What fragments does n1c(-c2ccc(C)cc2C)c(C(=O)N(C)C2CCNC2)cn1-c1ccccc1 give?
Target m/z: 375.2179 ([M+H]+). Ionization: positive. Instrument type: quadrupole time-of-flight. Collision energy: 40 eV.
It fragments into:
Intense [> 30 %]	247.124 [C17H15N2+], 275.119 [C18H15N2O+]
Moderate [5–30 %]	144.082, 230.097 [C17H12N+], 232.101 [C16H12N2+]
Faint [≤ 5 %]	104.050, 130.066, 172.076, 220.113, 246.116 [C17H14N2+]
